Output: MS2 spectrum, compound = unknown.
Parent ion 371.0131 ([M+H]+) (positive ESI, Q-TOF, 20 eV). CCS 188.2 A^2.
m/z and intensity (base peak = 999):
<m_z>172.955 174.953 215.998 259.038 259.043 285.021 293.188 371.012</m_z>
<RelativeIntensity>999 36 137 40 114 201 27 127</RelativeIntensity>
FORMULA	C14H12Cl2N4O2S
SMILES	O=C(c1cc(Cl)cc(Cl)c1)N1CCN(C(=O)c2cnns2)CC1
